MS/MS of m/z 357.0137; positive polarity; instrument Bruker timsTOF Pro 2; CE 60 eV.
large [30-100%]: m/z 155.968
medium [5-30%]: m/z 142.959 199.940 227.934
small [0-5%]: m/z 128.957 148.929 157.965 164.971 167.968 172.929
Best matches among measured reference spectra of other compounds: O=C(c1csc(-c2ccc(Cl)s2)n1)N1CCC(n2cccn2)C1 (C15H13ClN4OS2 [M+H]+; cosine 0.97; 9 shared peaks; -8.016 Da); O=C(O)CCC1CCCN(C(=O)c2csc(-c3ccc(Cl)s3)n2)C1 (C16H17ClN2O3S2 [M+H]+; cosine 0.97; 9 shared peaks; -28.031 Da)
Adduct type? [M+H]+
Anyone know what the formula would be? C14H13ClN2O3S2
Lost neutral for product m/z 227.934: C6H11NO2
Total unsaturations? 9
Suggested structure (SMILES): CC1(C(=O)O)CCN(C(=O)c2csc(-c3ccc(Cl)s3)n2)C1
Which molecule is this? 1-[2-(5-chlorothiophen-2-yl)-1,3-thiazole-4-carbonyl]-3-methylpyrrolidine-3-carboxylic acid
